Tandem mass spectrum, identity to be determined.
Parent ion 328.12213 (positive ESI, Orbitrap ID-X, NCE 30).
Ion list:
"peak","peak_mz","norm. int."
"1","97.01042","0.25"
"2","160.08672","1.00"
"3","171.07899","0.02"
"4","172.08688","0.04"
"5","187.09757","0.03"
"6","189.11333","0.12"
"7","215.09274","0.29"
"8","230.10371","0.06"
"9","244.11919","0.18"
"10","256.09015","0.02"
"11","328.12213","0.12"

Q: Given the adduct [M+H]+, what is the neutral mass? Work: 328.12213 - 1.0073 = 327.1149 Da.
Candidate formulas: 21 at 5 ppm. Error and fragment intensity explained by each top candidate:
C14H19FN3O3P +0.1 ppm, 54%
C16H17N5OS -1.6 ppm, 100%
C13H15F2N5O3 +1.7 ppm, 87%
C8H19ClFN9S -2.5 ppm, 99%
C8H16ClF2N9O +4.3 ppm, 87%
The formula C16H17N5OS best accounts for the observed fragments, at -1.6 ppm and RDBE 11.
Candidate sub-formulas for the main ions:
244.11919 C12H14N5O+, loss of C4H4S
230.10371 C11H12N5O+, loss of C5H6S
215.09274 C11H11N4O+, loss of C5H7NS
189.11333 C10H13N4+, loss of C6H5NOS
172.08688 C10H10N3+, loss of C6H8N2OS
160.08672 C9H10N3+, loss of C7H8N2OS
97.01042 C5H5S+, loss of C11H13N5O
Fragment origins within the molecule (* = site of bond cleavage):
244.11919 *CNC(=O)N1CCc2c(cnc3cc(C)nn23)C1
230.10371 *NC(=O)N1CCc2c(cnc3cc(C)nn23)C1
215.09274 *C(=O)N1CCc2c(cnc3cc(C)nn23)C1
189.11333 *N1CCc2c(cnc3cc(C)nn23)C1
Identified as Cc1cc2ncc3c(n2n1)CCN(C(=O)NCc1cccs1)C3 (molecular formula C16H17N5OS).
